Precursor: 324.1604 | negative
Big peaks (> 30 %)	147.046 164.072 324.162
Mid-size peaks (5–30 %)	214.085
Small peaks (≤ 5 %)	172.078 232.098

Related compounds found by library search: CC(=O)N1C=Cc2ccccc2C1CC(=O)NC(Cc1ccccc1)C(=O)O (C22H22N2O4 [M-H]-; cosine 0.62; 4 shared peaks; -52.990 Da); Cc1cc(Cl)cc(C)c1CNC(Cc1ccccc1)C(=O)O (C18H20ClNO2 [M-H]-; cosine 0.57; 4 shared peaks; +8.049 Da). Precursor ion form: [M-H]-. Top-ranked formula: C20H23NO3. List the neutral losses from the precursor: C7H8 (toluene) to 232.098. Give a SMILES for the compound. COc1ccc2c(c1)CC(NC(Cc1ccccc1)C(=O)O)CC2. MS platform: Bruker timsTOF Pro 2. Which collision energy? 20/40/60 eV combined. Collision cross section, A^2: 202.8.
